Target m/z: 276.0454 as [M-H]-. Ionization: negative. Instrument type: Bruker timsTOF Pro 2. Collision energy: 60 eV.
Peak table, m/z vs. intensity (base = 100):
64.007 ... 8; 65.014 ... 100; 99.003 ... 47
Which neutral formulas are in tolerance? C7H14F2NO6P (0.0 ppm), C12H11N3O3S (+2.0 ppm), C7H6F3N7O2 (-3.0 ppm), C10H16NO4PS (-3.9 ppm); 44 CHNOPSFCl formulas within 10 ppm
Chemical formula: C12H11N3O3S
Canonical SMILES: O=C(NCc1ccc2c(c1)OCO2)Nc1nccs1
